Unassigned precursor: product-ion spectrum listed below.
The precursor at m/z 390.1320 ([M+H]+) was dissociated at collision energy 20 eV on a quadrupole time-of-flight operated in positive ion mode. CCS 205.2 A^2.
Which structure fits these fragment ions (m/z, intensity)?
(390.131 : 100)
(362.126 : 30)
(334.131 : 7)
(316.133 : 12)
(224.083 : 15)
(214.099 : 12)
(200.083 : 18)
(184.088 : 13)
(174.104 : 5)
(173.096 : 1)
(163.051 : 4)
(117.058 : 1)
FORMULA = C19H15N7O3
SMILES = Cc1ccc(-c2ncc[nH]2)cc1NC(=O)c1cn(-c2cccc([N+](=O)[O-])c2)nn1
